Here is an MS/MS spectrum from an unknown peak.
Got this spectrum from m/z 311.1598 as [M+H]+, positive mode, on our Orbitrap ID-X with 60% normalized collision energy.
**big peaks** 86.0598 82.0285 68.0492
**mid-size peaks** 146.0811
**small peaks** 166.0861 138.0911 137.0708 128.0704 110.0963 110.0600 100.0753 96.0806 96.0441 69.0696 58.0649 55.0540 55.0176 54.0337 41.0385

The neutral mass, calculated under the [M+H]+ assumption, is 311.1598 - 1.0073 = 310.1525 Da.
Neutral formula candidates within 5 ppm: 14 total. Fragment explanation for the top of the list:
C13H24F2N2O2S -0.4 ppm, 96%
C15H22N2O5 -1.1 ppm, 100%
C10H23ClN6O3 +1.6 ppm, 59%
C9H23N6O4P +2.2 ppm, 99%
C16H23FN2OS +3.3 ppm, 96%
Tie-break: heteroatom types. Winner C15H22N2O5 (-1.1 ppm, RDBE 6); runner-up C9H23N6O4P needs more element kinds.
Working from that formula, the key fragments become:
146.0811 C6H12NO3+, loss of C9H11NO2
138.0911 C8H12NO+, loss of C7H11NO4
96.0441 C5H6NO+, loss of C10H17NO4
86.0598 C4H8NO+, loss of C11H15NO4
82.0285 C4H4NO+, loss of C11H19NO4
68.0492 C4H6N+, loss of C11H17NO5
58.0649 C3H8N+, loss of C12H15NO5
We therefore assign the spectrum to COC(=O)C1CC(O)CN1C(=O)C(c1cc(C)no1)C(C)C, a compound of formula C15H22N2O5.
